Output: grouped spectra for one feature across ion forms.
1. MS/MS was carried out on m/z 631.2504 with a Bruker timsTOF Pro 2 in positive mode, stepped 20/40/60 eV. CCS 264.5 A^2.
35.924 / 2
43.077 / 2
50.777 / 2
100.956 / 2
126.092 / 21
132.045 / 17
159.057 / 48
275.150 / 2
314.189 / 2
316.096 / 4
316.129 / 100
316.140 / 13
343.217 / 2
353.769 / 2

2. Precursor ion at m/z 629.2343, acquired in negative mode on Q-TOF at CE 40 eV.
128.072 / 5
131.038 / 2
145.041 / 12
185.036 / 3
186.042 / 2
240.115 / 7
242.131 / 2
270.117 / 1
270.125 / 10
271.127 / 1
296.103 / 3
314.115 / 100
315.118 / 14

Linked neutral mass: 315.1216 from 631.2504 as [2M+H]+, 315.1208 from 629.2343 as [2M-H]-
Molecular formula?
C16H17N3O4
For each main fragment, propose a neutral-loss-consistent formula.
from the [2M-H]- precursor, 314.115 C16H16N3O4-, 270.125 C15H16N3O2-, 240.115 C14H14N3O-, 145.041 C8H5N2O-, 128.072 C6H10NO2-
Resolved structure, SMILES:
O=C(O)C1CCCCN1C(=O)Cn1ncc(=O)c2ccccc21
